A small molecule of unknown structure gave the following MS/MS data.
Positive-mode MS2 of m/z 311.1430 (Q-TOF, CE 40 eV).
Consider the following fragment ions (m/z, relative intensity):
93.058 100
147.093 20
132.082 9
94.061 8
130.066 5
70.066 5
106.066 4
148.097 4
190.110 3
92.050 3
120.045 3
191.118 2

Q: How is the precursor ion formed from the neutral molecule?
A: [M+H]+
Q: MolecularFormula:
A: C15H22N2O3S
Q: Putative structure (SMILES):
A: CC(C)CS(=O)(=O)CC(=O)N1CCCC1c1ccncc1
